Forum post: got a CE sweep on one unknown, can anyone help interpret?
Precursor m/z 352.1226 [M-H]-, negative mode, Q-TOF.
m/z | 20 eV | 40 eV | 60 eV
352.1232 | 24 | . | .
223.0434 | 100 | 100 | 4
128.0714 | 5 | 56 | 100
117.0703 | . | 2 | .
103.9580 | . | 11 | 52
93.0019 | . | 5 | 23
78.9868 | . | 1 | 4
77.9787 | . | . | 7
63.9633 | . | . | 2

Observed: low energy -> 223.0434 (C11H11O3S-) base peak; high energy -> 128.0714 (C6H10NO2-) base peak.
1. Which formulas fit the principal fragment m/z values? 223.0434 C11H11O3S-; 128.0714 C6H10NO2-; 103.9580 C2O3S-; 93.0019 C2H5O2S-
2. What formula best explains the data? C17H23NO5S
3. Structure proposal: O=C(O)C1CCCN(C(=O)CS(=O)(=O)CCCc2ccccc2)C1
